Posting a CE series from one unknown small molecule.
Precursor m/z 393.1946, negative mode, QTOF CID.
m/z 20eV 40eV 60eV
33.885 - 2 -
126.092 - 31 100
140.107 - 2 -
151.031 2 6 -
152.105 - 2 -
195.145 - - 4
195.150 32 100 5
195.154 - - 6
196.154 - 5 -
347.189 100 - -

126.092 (C7H12NO-) becomes the base peak at high energy, while 347.189 (C18H24FN4O2-) holds that role at low energy.
Which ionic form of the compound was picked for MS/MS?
[M+HCOO]-
Annotate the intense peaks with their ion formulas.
347.189 C18H24FN4O2-; 195.150 C11H19N2O-; 126.092 C7H12NO-
Which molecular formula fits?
C18H25FN4O2
Suggested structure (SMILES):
O=C(NCc1ccc(F)cn1)N1CCN(C(=O)C2CCCCC2)CC1
